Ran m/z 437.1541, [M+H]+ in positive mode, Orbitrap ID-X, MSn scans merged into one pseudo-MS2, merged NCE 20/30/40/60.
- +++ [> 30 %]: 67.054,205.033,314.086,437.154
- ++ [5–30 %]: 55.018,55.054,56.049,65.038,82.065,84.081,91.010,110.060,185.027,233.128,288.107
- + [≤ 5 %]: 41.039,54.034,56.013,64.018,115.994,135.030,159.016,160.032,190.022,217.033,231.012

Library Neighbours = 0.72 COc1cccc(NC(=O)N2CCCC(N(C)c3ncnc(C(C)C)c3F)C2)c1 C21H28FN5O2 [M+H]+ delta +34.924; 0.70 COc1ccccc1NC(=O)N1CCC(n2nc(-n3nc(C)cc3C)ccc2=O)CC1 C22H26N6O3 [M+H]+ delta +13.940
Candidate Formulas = C19H19F3N6O3 (-0.6 ppm), C18H27Cl2F5N2 (-0.7 ppm), C21H31ClF2OS2 (-1.1 ppm); 118 CHNOPSFCl formulas within 5 ppm
Formula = C19H19F3N6O3
Groups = methoxy; urea; benzene ring; pyrrolidine; trifluoromethyl
Smiles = COc1ccccc1NC(=O)N1CCC(COc2ccc3nnc(C(F)(F)F)n3n2)C1
